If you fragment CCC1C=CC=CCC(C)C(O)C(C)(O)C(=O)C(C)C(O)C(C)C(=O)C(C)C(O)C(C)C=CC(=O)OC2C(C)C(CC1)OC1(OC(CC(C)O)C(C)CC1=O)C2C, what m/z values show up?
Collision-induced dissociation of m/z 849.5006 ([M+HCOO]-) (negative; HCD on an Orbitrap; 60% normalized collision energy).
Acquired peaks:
Tall (>30%): 109.029 [C6H5O2-]	113.061 [C6H9O2-]	135.081 [C9H11O-] | Medium (5-30%): 81.034 [C5H5O-]	71.013 [C3H3O2-]	153.092 [C9H13O2-]	99.045 [C5H7O2-]	57.034 [C3H5O-]	101.060 [C5H9O2-]	68.998 [C3HO2-]	127.076 [C7H11O2-]	125.097 [C8H13O-] | Short (<5%): 65.039 [C5H5-]	83.050 [C5H7O-]	121.066 [C8H9O-]	125.060 [C7H9O2-]	107.050 [C7H7O-]	129.055 [C6H9O3-]	87.045 [C4H7O2-]	141.055 [C7H9O3-]
